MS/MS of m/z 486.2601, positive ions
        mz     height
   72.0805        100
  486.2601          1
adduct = [M+H]+
formula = C27H31N7O2
fragments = 72.0805 C4H10N+
smiles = C=CC(=O)Nc1cc(Nc2nccc(-c3c[nH]c4ccccc34)n2)c(OC)cc1N(C)CCN(C)C
instrument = Orbitrap ID-X
collision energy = NCE 30%
